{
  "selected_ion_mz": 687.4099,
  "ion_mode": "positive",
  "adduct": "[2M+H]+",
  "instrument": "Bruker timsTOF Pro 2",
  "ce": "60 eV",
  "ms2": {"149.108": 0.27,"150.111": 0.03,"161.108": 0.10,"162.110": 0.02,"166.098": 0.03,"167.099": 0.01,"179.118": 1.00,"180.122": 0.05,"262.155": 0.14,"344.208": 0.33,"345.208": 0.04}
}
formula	C18H25N5O2
precursor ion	C36H51N10O4+
smiles	O1CCC(C(NC(=O)c2cc(N(C)C)ccn2)c2nccn2C)CC1
